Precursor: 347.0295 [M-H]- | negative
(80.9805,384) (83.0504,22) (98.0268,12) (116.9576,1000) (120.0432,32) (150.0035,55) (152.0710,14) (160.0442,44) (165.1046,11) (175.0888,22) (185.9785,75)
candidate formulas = C13H17ClN2O3S2 (-0.4 ppm), C9H13ClF3N4O3P (+0.5 ppm), C15H12ClF3O4 (-2.4 ppm), C9H18FN2O5PS2 (-3.2 ppm), C9H19Cl2N4O2PS (+7.0 ppm); 139 CHNOPSFCl formulas within 10 ppm
formula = C13H17ClN2O3S2
name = 5-chloro-N-[1,1-dioxo-4-(pyrrolidin-1-yl)-1lambda6-thiolan-3-yl]thiophene-2-carboxamide
smiles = O=C(NC1CS(=O)(=O)CC1N1CCCC1)c1ccc(Cl)s1
instrument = Bruker timsTOF Pro 2
collision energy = 40 eV
ccs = 187.1
